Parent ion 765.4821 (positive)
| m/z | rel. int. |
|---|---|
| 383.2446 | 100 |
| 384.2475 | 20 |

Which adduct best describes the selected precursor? [2M+H]+. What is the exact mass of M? 382.2369. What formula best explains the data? C22H30N4O2. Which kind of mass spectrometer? Bruker timsTOF Pro 2. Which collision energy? 20 eV. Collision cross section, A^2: 283.0.
